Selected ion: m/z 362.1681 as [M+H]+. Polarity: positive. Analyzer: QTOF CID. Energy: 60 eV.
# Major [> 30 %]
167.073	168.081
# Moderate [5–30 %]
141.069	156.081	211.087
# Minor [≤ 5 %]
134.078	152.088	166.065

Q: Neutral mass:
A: 361.1602
Q: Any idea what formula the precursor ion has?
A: C19H22F2N3O2+
Q: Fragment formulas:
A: 211.087 C13H11N2O+, 168.081 C12H10N+, 167.073 C12H9N+, 166.065 C12H8N+, 156.081 C11H10N+
Q: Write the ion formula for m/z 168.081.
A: C12H10N+
Q: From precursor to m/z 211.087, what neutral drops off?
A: C6H11F2NO
Q: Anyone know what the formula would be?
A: C19H21F2N3O2
Q: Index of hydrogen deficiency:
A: 10
Q: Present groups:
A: urea; benzene ring; pyridine; morpholine
Q: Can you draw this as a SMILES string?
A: CC1(C(F)F)CN(C(=O)NCc2cccc(-c3ccccn3)c2)CCO1
